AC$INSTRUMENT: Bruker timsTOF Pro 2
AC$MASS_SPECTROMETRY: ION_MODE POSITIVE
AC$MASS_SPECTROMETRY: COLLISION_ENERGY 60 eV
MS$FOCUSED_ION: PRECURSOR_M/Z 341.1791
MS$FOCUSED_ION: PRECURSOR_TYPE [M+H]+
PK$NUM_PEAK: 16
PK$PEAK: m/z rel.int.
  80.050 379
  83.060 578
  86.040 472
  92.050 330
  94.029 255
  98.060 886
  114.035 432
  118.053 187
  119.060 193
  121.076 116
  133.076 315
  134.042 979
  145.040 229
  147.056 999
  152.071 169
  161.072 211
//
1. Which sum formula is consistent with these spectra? C16H22F2N4O2
2. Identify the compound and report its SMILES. CCN1C(=O)CCC(C(=O)N2CCC(F)(F)C2)C1c1ccnn1C
3. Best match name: (5S,6S)-5-(3,3-difluoropyrrolidine-1-carbonyl)-1-ethyl-6-(1-methyl-1H-pyrazol-5-yl)piperidin-2-one
